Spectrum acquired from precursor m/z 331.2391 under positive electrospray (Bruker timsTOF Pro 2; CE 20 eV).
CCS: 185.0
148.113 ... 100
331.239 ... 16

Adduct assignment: [M+H]+
Calculate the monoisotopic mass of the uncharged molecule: 330.2307
From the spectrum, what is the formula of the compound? C20H30N2O2
Key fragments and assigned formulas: 148.113 C10H14N+
Canonical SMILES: CCOC1CC2(CCN(C(=O)C(Cc3ccccc3)N(C)C)C2)C1
